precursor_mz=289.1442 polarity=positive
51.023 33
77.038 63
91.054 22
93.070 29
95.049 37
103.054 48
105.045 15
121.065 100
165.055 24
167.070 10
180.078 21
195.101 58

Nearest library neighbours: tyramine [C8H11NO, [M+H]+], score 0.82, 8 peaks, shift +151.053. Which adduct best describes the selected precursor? [M+H]+. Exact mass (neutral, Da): 288.1362. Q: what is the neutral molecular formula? C17H20O4. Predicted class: Stilbenes. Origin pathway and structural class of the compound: Shikimates and Phenylpropanoids; Stilbenoids. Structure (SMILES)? c1cccc(O)c1CCc1cc(OC)c(OC)c(OC)c1. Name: Batatasin V. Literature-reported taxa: Empetrum nigrum, Dioscorea preussii, Dioscorea floribunda. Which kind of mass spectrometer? Orbitrap ID-X, MSn scans merged into one pseudo-MS2. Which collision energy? stepped or merged NCE 20/30/40/60.
